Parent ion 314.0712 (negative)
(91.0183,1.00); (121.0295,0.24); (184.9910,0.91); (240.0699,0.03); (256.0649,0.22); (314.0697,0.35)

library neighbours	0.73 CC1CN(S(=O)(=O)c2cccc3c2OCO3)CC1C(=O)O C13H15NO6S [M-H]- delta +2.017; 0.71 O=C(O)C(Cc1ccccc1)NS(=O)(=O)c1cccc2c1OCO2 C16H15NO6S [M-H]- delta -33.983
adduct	[M-H]-
neutral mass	315.0777
formula	C13H17NO6S
fragments	256.0649 C11H14NO4S-; 184.9910 C7H5O4S-; 121.0295 C7H5O2-; 91.0183 C6H3O-
smiles	CCC(C)N(CC(=O)O)S(=O)(=O)c1cccc2c1OCO2
instrument	Bruker timsTOF Pro 2
collision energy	stepped 20/40/60 eV
ccs	162.9
